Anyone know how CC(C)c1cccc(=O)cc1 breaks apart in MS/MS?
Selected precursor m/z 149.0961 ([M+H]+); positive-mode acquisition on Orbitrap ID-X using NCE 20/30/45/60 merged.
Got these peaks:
+++ (above 30% of base peak): 107.0490 [C7H7O+], 149.0961 [C10H13O+] | ++ (5-30%): 55.0541, 77.0384 [C6H5+], 78.0462 [C6H6+], 79.0540 [C6H7+], 91.0541 [C7H7+], 95.0490, 105.0698 [C8H9+], 121.0647 [C8H9O+], 133.0648 [C9H9O+], 134.0726 [C9H10O+] | + (below 5%): 103.0541 [C8H7+], 105.0334 [C7H5O+], 106.0412 [C7H6O+], 115.0541 [C9H7+], 117.0698 [C9H9+], 131.0855 [C10H11+]
